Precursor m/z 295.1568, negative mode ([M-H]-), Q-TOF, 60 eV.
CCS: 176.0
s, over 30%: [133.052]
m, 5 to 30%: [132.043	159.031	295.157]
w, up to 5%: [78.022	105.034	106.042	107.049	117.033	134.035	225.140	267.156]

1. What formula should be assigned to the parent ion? C17H19N4O-
2. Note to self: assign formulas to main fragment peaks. 159.031 C7H3N4O-; 133.052 C6H5N4-
3. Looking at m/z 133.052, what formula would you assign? C6H5N4-
4. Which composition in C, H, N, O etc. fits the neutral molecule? C17H20N4O
5. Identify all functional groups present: amide; pyridine
6. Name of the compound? N-{[1,2,4]triazolo[4,3-a]pyridin-6-yl}adamantane-2-carboxamide
7. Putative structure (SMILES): O=C(Nc1ccc2nncn2c1)C1C2CC3CC(C2)CC1C3
